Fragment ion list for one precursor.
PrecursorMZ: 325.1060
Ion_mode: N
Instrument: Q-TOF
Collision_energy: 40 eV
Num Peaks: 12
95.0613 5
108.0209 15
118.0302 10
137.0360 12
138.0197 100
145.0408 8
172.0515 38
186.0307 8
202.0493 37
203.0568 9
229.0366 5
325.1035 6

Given [M-H]-, one obtains M = 325.1060 + 1.0073 = 326.1133 Da.
Of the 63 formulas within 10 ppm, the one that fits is C15H14N6O3 (+1.7 ppm, RDBE 12).
The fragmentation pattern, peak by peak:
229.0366 C10H5N4O3-, loss of C5H8N2
203.0568 C9H7N4O2-, loss of C6H6N2O
186.0307 C9H4N3O2-, loss of C6H9N3O
172.0515 C9H6N3O-, loss of C6H7N3O2
108.0209 C4H2N3O-, loss of C11H11N3O2
95.0613 C5H7N2-, loss of C10H6N4O3
Substructure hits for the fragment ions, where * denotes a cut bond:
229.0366 *C(=O)Nc1ccnn1-c1ccc([N+](=O)[O-])cc1
203.0568 *Nc1ccnn1-c1ccc([N+](=O)[O-])cc1
186.0307 *c1ccnn1-c1ccc([N+](=O)[O-])cc1
172.0515 *c1ccnn1-c1ccc([N+](*)=O)cc1
The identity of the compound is Cc1c(C(=O)Nc2ccnn2-c2ccc([N+](=O)[O-])cc2)cnn1C, formula C15H14N6O3.
